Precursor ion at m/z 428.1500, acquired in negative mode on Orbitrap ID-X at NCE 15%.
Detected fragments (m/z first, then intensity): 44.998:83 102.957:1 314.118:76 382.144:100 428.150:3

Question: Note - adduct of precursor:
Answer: [M+HCOO]-
Question: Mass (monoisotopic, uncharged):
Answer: 383.1515
Question: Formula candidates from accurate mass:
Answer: C17H25N3O5S (+0.8 ppm), C15H27FNO7P (+2.3 ppm), C18H18FN7O2 (+3.1 ppm); 48 CHNOPSFCl formulas within 5 ppm
Question: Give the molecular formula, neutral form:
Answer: C17H25N3O5S
Question: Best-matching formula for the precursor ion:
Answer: C18H26N3O7S-
Question: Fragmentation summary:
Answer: 382.144 C17H24N3O5S-, 314.118 C13H20N3O4S-
Question: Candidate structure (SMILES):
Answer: O=C(NCCN1CCS(=O)(=O)CC1)C1CCCCN1C(=O)c1ccco1
